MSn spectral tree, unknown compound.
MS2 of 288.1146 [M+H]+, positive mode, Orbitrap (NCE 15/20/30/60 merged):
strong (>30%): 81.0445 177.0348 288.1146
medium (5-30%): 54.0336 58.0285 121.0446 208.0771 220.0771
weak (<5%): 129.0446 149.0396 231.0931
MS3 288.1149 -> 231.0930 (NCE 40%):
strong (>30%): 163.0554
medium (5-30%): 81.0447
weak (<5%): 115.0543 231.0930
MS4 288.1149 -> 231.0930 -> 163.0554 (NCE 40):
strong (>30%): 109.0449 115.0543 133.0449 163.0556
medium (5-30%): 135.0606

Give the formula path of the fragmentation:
C15H15FN3O2+ -(C2H3NO)-> C13H12FN2O+
FORMULA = C15H14FN3O2
SMILES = Cc1c(C(=O)N(C)Cc2cn[nH]c2)oc2ccc(F)cc12
